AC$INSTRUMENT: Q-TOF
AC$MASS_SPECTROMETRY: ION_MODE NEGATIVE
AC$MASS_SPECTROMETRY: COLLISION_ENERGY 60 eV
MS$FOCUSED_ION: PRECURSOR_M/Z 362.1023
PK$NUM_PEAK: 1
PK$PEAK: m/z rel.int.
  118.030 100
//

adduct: [M+Cl]-
neutral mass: 327.1331
fragments: 118.030 C7H4NO-
formula: C16H17N5O3
rdbe: 11
smiles: N#Cc1ccc(OCC(=O)N2CCOC(Cn3ccnn3)C2)cc1
